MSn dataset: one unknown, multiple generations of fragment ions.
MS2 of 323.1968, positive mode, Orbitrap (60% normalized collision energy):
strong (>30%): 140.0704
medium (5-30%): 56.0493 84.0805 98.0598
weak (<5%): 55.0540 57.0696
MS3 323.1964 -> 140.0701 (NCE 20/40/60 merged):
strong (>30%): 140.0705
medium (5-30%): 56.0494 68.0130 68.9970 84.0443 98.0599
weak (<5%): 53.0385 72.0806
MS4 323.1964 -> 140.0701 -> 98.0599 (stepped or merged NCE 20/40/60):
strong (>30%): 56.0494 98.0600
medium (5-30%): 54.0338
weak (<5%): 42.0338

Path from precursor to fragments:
C17H27N2O4+ -(C10H17NO2)-> C7H10NO2+ -(C2H2O)-> C5H8NO+
Question: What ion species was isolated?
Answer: [M+H]+
Question: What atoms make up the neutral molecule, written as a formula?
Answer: C17H26N2O4
Question: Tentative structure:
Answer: Cc1cc(OC2CCN(C(=O)OC(C)(C)C)CC2)cc(=O)n1C
